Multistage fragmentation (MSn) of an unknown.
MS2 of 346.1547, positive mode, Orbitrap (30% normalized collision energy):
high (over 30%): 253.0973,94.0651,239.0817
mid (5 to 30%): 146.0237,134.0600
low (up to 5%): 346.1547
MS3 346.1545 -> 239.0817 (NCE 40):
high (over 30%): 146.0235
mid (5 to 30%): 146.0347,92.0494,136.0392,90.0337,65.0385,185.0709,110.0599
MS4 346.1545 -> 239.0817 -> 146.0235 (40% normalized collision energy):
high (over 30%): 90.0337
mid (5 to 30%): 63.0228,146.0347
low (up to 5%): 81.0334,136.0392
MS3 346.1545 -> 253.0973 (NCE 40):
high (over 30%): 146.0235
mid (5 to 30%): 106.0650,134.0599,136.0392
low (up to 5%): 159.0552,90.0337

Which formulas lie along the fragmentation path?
C21H20N3O2+ -(C7H9N)-> C14H11N2O2+ -(C6H7N)-> C8H4NO2+
C21H20N3O2+ -(C6H7N)-> C15H13N2O2+
{"adduct": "[M+H]+", "formula": "C21H19N3O2", "smiles": "CN(C(=O)c1cccc(NC(=O)Nc2ccccc2)c1)c1ccccc1"}
